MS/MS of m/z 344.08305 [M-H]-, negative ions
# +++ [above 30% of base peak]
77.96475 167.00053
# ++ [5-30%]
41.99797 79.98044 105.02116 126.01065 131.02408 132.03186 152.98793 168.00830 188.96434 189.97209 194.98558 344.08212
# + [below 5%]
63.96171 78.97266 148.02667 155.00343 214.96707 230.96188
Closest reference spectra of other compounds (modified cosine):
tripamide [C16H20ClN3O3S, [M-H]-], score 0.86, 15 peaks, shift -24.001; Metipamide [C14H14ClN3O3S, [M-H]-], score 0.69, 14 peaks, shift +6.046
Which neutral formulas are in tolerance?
C14H20ClN3O3S (-3.1 ppm), C11H14F2N7O2P (-3.3 ppm), C13H17F5NO2P (-4.0 ppm); 45 CHNOPSFCl formulas within 5 ppm
Molecular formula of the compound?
C14H20ClN3O3S
Structure, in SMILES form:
CC1CCCC(C)N1NC(=O)c1ccc(Cl)c(S(N)(=O)=O)c1
Substance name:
clopamide
Instrument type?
Orbitrap ID-X
Which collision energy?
NCE 45%
